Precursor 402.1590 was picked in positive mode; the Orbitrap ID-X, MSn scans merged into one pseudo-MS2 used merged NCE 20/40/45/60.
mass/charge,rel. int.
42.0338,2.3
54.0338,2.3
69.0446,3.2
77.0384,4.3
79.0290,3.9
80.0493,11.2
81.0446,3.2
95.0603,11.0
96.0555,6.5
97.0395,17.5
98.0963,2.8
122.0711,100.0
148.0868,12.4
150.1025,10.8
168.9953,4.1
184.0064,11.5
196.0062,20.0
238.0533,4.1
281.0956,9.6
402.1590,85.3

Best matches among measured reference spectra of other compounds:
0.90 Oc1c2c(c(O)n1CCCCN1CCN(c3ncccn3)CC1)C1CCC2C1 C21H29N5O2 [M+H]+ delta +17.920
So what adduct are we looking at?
[M+H]+
Monoisotopic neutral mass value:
401.1522
Which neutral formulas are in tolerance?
C11H27N7O5S2 (+0.5 ppm), C19H23N5O3S (-1.1 ppm), C18H31Cl2F2NS (-1.3 ppm); 60 CHNOPSFCl formulas within 5 ppm
Predicted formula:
C19H23N5O3S
What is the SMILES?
O=C1c2ccccc2S(=O)(=O)N1CCCCN1CCN(c2ncccn2)CC1
Record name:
Ipsapirone
